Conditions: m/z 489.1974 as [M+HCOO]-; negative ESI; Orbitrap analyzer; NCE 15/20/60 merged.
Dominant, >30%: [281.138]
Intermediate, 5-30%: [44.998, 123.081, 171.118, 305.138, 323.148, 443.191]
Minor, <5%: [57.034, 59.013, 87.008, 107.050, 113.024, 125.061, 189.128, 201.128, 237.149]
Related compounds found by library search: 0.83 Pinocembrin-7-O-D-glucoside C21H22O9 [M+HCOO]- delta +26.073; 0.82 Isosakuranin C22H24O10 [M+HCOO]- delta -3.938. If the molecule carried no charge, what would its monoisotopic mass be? 444.1995. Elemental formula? C21H32O10. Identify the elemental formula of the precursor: C22H33O12-. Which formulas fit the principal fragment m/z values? 323.148 C17H23O6-; 281.138 C15H21O5-; 171.118 C13H15-. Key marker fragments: 113.024 = hexuronic-acid or hexose ring fragment, 59.013 = acetate or sugar cross-ring ion. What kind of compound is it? Sesquiterpenoids. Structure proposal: CC(C=CC1(O)C2(C)COC1(C)CC(O)C2)=CC(=O)OC1OC(CO)C(O)C(O)C1O.
